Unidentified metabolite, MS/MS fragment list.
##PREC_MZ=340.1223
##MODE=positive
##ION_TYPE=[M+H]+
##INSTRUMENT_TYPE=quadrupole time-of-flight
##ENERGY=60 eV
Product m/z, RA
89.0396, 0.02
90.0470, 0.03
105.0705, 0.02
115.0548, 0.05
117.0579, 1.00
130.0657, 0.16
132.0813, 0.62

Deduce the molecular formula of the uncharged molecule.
C19H18ClN3O
2D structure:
Clc1cc(N(CC)C(=O)C2CCCc3cccnc32)ccc1C#N
